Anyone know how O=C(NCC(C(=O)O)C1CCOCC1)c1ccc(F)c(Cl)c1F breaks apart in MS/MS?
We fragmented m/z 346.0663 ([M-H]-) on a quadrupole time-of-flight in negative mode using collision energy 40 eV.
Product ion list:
strong (>30%): 146.982 [C6H2ClF2-]
medium (5-30%): 146.987 155.070 [C8H11O3-] 155.075
weak (<5%): 125.060 [C7H9O2-] 189.986 189.990 346.067 [C15H15ClF2NO4-]
